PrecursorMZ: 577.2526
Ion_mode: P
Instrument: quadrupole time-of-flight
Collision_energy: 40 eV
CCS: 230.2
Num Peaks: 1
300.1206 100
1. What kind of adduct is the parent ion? [2M+Na]+
2. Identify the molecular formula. C15H19NO4
